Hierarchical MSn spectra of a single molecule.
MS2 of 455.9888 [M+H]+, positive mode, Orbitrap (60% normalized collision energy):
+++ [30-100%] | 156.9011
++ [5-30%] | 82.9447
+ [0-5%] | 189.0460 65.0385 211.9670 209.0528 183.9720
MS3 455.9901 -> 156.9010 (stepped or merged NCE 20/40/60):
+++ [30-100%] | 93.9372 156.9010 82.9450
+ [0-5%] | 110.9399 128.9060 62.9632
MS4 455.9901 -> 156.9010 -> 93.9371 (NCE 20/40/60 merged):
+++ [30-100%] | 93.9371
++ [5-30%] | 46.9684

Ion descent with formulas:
C16H12Cl3F3N3O3+ -(C13H12F3N3O2)-> C3Cl3O+ -(CClO)-> C2Cl2+
{"formula": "C16H11Cl3F3N3O3", "smiles": "ClC(Cl)=C(Cl)C(=O)Nc1ccc(-n2ncc(C(=O)OCC)c2C(F)(F)F)cc1", "name": "Pyr3"}
